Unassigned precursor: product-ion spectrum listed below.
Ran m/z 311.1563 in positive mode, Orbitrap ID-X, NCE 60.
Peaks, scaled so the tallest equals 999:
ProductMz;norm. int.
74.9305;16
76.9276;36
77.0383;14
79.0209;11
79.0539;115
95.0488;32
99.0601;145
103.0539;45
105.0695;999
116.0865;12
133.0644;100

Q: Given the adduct [M+H]+, what is the neutral mass? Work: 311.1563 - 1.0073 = 310.1490 Da.
Of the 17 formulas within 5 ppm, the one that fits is C16H20F2N2O2 (-0.8 ppm, RDBE 7).
Sub-formulas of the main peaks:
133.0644 C9H9O+, loss of C7H12F2N2O
105.0695 C8H9+, loss of C8H12F2N2O2
103.0539 C8H7+, loss of C8H14F2N2O2
99.0601 C6H8F+, loss of C10H13FN2O2
95.0488 C6H7O+, loss of C10H14F2N2O
79.0539 C6H7+, loss of C10H14F2N2O2
Fragment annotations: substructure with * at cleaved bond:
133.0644 *Cc1ccc2c(c1)COC2
What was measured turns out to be O=C(NCc1ccc2c(c1)COC2)NC1CCC(F)(F)CC1, i.e. C16H20F2N2O2.
